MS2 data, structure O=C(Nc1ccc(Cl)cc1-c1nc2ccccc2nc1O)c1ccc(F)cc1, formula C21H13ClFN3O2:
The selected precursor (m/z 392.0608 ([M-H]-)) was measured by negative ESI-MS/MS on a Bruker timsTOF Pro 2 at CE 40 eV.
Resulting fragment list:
252.0341:100 95.0305:23[C6H4F-] 392.0620:14[C21H12ClFN3O2-] 138.0355:6[C7H5FNO-] 75.0242:5[C6H3-] 346.0543:4[C20H10ClFN3-] 268.0279:4[C14H7ClN3O-]
CCS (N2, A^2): 190.9
